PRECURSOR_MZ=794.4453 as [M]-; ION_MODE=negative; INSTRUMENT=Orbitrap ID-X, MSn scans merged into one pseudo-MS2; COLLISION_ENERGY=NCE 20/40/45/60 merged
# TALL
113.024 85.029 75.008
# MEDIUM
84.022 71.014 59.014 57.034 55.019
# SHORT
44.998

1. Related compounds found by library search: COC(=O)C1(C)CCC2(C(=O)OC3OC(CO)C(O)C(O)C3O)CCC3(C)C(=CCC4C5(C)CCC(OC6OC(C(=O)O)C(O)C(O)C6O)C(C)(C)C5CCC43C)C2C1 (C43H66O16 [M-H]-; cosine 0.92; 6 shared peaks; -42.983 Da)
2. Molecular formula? C42H66O14
3. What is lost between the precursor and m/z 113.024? C37H61O11
4. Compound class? Terpene glycosides
5. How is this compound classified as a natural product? Terpenoids / Triterpenoids / Oleanane triterpenoids
6. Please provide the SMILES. C12(C)CCC(OC3OC(C(=O)O)C(O)C(O)C3O)C(C)(C)C1CCC1(C)C2CC=C2C3CC(C)(C)CCC3(C(=O)OC3OC(CO)C(O)C(O)C3O)CCC21C
7. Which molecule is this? Wedelin
8. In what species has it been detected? Panax japonicus, Chenopodium quinoa, among others
